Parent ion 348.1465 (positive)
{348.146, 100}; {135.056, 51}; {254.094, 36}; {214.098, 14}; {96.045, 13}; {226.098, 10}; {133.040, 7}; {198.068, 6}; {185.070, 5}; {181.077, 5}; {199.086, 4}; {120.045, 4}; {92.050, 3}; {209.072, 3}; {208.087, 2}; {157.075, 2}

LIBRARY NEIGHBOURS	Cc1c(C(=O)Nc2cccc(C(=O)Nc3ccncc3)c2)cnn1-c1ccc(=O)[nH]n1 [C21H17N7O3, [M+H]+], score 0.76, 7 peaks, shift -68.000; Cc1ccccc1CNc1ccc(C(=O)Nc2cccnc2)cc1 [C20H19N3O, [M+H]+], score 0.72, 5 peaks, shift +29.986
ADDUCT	[M+H]+
NEUTRAL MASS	347.1382
CANDIDATE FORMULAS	C19H17N5O2 (+2.9 ppm), C13H19F2N5O4 (-3.7 ppm), C11H22ClN9S (-4.4 ppm), C16H21ClF3N3 (+4.6 ppm), C14H17F4N5O (+6.6 ppm); 63 CHNOPSFCl formulas within 10 ppm
FORMULA	C19H17N5O2
FRAGMENTS	254.094 C14H12N3O2+; 226.098 C13H12N3O+; 214.098 C12H12N3O+; 199.086 C12H11N2O+; 198.068 C11H8N3O+; 181.077 C12H9N2+; 135.056 C7H7N2O+; 133.040 C7H5N2O+
GROUPS	amide, benzene ring, pyridine, pyrazole
SMILES	c1cc(NC(=O)c2cccc(NC(=O)c3n[nH]c4c3CCC4)c2)ccn1
INSTRUMENT	Bruker timsTOF Pro 2
COLLISION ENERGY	stepped 20/40/60 eV
CCS	195.0
